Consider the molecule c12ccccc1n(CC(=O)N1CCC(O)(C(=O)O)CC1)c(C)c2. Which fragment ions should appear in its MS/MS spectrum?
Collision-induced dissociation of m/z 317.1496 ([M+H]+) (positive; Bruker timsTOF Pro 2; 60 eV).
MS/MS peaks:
77.0391,0.04 = C6H5+|91.0550,0.09|103.0545,0.05|115.0545,0.16 = C9H7+|117.0574,0.04 = C8H7N+|117.0702,0.09|127.0545,0.12 = C10H7+|128.0499,0.14 = C9H6N+|129.0574,0.05 = C9H7N+|130.0655,0.20 = C9H8N+|143.0735,0.27 = C10H9N+|144.0812,1.00 = C10H10N+
